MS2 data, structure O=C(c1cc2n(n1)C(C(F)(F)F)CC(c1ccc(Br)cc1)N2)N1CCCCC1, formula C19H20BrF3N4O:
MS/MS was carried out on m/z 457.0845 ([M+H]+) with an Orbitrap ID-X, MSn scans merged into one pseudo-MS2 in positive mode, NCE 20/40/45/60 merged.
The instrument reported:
picco 84.080: 2 / picco 115.054: 9 / picco 135.016: 5 / picco 141.057: 6 / picco 161.032: 2 / picco 169.052: 3 / picco 184.049: 27 / picco 188.043: 3
picco 192.965: 14 / picco 193.960: 10 / picco 219.976: 3 / picco 275.977: 8 / picco 293.987: 23 / picco 371.995: 11 / picco 390.005: 100 / picco 457.084: 73
